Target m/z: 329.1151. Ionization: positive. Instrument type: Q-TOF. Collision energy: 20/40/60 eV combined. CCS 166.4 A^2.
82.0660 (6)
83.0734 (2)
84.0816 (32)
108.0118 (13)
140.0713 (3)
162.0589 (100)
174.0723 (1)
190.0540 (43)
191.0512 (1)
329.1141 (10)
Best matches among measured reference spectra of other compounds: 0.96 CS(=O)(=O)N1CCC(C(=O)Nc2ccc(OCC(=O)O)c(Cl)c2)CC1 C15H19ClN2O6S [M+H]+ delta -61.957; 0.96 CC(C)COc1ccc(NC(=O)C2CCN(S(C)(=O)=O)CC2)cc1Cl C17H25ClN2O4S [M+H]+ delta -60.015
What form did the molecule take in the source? [M+H]+
Which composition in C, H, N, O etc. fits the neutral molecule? C12H19F3N2O3S
Top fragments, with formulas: 190.0540 C7H12NO3S+; 162.0589 C6H12NO2S+; 108.0118 C2H6NO2S+; 84.0816 C5H10N+; 82.0660 C5H8N+
Structural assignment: O=S(C)(=O)N1CCC(C(=O)NC2(C(F)(F)F)CCC2)CC1
Chemical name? 1-methanesulfonyl-N-[1-(trifluoromethyl)cyclobutyl]piperidine-4-carboxamide
